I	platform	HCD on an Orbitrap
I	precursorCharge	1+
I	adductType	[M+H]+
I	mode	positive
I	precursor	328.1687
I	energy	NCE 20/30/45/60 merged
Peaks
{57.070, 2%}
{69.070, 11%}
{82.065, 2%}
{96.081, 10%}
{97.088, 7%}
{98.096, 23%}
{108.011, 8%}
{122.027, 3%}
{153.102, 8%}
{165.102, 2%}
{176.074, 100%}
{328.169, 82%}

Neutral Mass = 327.1617
Precursor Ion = C15H26N3O3S+
Fragments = 176.074 C7H14NO2S+, 153.102 C8H13N2O+, 122.027 C3H8NO2S+, 108.011 C2H6NO2S+, 98.096 C6H12N+, 97.088 C6H11N+, 96.081 C6H10N+, 69.070 C5H9+
Diagnostic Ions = 57.070 = butyl cation
Formula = C15H25N3O3S
Rdbe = 5
Groups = sulfonamide; piperidine
Name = 6-tert-butyl-2-[(1-methanesulfonylpiperidin-4-yl)methyl]-2,3-dihydropyridazin-3-one
Smiles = CC(C)(C)c1ccc(=O)n(CC2CCN(S(C)(=O)=O)CC2)n1
